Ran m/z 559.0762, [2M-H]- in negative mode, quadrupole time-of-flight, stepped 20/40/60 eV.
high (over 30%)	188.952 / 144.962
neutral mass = 280.0415
formula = C13H10ClFN2O2
